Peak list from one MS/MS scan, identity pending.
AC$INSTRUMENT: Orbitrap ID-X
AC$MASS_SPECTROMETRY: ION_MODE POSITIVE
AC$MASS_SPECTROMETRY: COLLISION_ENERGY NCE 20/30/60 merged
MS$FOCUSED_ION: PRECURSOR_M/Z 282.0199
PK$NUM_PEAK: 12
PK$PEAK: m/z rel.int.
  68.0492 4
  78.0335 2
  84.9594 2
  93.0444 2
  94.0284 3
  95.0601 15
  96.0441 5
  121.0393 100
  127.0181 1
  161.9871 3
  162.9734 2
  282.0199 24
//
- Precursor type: [M+H]+
- Proposed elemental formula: C12H9Cl2N3O
- Structure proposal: O=C(Nc1cccnc1)Nc1cc(Cl)ccc1Cl
